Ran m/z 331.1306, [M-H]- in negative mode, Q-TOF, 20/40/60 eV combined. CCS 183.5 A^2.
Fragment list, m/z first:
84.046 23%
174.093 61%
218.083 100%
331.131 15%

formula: C17H20N2O5
fragments: 218.083 C12H12NO3-; 174.093 C11H12NO-; 84.046 C4H6NO-
smiles: O=C(O)C1COCCN1C(=O)c1ccc(CN2CCCC2=O)cc1
